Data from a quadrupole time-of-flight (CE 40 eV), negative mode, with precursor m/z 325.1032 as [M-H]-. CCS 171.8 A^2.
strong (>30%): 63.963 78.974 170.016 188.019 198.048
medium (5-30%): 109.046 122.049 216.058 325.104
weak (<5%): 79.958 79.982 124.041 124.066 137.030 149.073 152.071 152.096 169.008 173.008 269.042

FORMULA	C15H19FN2O3S
SMILES	O=C1CCC(NS(=O)(=O)Cc2cccc(F)c2)C2(CCC2)N1
